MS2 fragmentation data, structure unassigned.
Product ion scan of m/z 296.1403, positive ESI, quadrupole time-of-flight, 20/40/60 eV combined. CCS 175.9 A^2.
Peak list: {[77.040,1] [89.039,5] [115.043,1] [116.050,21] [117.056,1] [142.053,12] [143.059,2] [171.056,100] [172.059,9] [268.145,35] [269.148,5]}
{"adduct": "[M+H-NH3]+", "fragments": "268.145 C16H18N3O+; 171.056 C10H7N2O+; 116.050 C8H6N+", "neutral_losses": "CO (carbon monoxide) to 268.145", "formula": "C17H20N4O2", "rdbe": "10", "smiles": "NC(=O)C1(NC(=O)c2ccn(-c3ccccc3)n2)CCCCC1", "name": "N-(1-carbamoylcyclohexyl)-1-phenyl-1H-pyrazole-3-carboxamide"}
